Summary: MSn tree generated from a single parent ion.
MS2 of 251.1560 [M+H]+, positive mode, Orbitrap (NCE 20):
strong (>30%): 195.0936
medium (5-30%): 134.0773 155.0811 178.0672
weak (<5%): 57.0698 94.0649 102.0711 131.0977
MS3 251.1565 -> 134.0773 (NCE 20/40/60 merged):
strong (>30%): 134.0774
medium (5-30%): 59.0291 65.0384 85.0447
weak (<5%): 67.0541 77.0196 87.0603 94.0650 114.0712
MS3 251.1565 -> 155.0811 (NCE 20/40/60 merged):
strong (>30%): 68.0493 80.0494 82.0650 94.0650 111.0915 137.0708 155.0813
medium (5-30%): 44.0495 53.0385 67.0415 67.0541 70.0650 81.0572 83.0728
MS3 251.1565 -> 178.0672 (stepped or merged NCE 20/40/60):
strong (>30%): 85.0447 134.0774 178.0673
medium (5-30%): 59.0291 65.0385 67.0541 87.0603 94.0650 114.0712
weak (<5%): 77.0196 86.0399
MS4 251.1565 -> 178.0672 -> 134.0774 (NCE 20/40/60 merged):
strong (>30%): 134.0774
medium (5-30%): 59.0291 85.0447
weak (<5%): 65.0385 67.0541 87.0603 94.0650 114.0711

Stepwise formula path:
C11H21F2N2O2+ -(C5H11NO2)-> C6H10F2N+
C11H21F2N2O2+ -(C4H10F2)-> C7H11N2O2+
C11H21F2N2O2+ -(C4H11N)-> C7H10F2NO2+ -(CO2)-> C6H10F2N+
{"formula": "C11H20F2N2O2", "smiles": "N1(C(=O)OC(C)(C)C)CCC(CN)C(F)(F)C1", "name": "TERT-BUTYL 4-(AMINOMETHYL)-3,3-DIFLUOROPIPERIDINE-1-CARBOXYLATE"}
